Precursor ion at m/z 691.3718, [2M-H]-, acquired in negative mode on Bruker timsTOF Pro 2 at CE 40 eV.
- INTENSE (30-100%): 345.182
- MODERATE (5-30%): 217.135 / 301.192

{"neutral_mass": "346.1893", "formula": "C19H26N2O4", "smiles": "CCC(C)C(=O)N1CCCC(C(=O)Nc2cc(C(=O)O)ccc2C)C1"}
